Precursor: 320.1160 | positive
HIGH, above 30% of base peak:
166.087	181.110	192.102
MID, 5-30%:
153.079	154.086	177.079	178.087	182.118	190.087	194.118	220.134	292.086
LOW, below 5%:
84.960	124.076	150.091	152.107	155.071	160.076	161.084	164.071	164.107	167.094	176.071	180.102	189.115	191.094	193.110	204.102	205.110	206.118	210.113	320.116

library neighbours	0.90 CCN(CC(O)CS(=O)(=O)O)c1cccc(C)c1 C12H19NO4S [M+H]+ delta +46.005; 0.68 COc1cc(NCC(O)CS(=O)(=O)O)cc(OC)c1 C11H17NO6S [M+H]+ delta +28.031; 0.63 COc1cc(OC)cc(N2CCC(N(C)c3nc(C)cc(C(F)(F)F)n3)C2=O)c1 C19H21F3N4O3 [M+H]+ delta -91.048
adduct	[M+H]+
candidate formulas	C11H23F2NO3S2 (-0.1 ppm), C13H21NO6S (-0.7 ppm), C12H19FN3O4P (-3.1 ppm), C13H19ClFN3O3 (-3.7 ppm); 24 CHNOPSFCl formulas within 5 ppm
formula	C13H21NO6S
fragments	192.102 C11H14NO2+; 181.110 C10H15NO2+; 166.087 C9H12NO2+
class	Methoxybenzenes
groups	alcohol; methoxy; aniline nitrogen; sulfonic acid; benzene ring
smiles	CCN(CC(O)CS(=O)(=O)O)c1cc(OC)cc(OC)c1
name	DAOS
instrument	Orbitrap ID-X
collision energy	NCE 45
